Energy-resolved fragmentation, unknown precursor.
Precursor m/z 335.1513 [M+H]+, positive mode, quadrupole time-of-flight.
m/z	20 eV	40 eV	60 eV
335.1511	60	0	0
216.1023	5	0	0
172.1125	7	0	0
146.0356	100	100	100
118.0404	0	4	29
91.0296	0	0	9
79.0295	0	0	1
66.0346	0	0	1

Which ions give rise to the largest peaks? 146.0356 C7H4N3O+; 118.0404 C6H4N3+. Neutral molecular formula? C19H18N4O2. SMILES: c12ncccn1ncc2C(=O)N1CCCC2(C1)OCc1ccccc12.
